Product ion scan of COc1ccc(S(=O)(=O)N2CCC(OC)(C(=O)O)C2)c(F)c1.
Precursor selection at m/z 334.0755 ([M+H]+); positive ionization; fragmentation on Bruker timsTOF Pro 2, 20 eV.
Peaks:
(98.060 100) <C5H8NO+>;(189.002 32) <C7H6FO3S+>;
(288.070 31) <C12H15FNO4S+>;(100.076 11) <C5H10NO+>;
(180.033 8) <C5H10NO4S+>;(141.035 5);
(334.076 5) <C13H17FNO6S+>;(191.017 3) <C7H8FO3S+>;
(68.050 3) <C4H6N+>;(83.037 3) <C4H5NO+>
